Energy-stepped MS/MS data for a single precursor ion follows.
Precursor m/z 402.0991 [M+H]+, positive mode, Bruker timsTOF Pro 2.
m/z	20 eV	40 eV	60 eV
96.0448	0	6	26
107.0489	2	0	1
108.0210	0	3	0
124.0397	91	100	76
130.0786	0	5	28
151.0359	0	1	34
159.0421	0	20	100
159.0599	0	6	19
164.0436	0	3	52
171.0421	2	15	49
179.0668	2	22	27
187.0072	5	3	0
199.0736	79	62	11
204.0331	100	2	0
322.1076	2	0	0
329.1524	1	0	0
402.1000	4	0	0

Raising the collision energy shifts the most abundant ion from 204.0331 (C7H10NO4S+) to 159.0421 (C8H6F3+).
Question: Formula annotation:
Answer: C18H18F3NO4S
Question: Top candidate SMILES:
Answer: FC(F)(F)c1cccc(C2(NC(=O)c3ccc(CS(C)(=O)=O)o3)CCC2)c1
